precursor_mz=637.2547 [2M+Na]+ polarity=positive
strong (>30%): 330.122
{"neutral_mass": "307.1321", "formula": "C18H17N3O2", "instrument": "Bruker timsTOF Pro 2", "collision_energy": "20 eV", "ccs": "245.1"}
